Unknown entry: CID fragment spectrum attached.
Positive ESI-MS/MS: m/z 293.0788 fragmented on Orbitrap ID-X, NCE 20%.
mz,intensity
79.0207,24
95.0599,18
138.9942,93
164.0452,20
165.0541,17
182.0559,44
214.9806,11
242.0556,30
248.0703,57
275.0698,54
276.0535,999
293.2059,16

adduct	[M+H]+
formula	C13H13ClN4O2
groups	amide; benzene ring; pyrazole; aryl chloride
smiles	CCn1cc(NC(=O)c2ccc(Cl)cc2)c(C(N)=O)n1
